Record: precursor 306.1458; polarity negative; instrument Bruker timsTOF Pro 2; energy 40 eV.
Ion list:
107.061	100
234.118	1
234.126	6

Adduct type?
[M-H]-
Candidate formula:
C15H21N3O4
Putative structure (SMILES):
Cc1ncc(C(=O)N(CCC(=O)O)CC2CCCO2)c(C)n1
